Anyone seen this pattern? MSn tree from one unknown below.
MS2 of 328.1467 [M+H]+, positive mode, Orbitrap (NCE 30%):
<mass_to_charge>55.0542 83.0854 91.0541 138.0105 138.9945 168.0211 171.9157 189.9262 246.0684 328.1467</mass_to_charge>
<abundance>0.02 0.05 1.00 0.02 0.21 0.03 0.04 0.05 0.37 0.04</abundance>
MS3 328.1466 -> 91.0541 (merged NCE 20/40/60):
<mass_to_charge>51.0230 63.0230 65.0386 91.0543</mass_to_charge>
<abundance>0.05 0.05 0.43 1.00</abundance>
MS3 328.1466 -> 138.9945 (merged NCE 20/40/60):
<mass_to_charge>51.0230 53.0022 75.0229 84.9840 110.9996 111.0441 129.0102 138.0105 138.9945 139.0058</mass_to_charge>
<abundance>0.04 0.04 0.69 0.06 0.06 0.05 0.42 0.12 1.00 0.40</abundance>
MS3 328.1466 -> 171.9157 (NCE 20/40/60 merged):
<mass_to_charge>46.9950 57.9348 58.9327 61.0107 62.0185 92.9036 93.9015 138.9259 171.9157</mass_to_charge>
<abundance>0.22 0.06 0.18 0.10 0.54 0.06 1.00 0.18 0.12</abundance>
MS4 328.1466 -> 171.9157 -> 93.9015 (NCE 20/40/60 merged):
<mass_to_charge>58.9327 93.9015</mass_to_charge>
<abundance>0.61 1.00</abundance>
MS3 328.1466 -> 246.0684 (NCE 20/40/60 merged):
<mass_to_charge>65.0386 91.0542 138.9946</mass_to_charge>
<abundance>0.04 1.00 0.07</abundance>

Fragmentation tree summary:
C20H23ClNO+ -(C13H16ClNO)-> C7H7+
C20H23ClNO+ -(C13H19N)-> C7H4ClO+
C20H23ClNO+ -(C6H10)-> C14H13ClNO+
formula	C20H22ClNO
smiles	O=C(c1ccc(Cl)cc1)N(Cc1ccccc1)C1CCCCC1
name	FPS-ZM1
